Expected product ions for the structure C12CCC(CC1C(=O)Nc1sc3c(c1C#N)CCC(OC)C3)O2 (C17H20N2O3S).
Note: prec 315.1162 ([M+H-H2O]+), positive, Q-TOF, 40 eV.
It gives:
97.011:35 123.002:64[C5H3N2S+] 124.022:72 151.033:999[C7H7N2S+] 152.017:868 170.027:27 195.059:836[C9H11N2OS+]
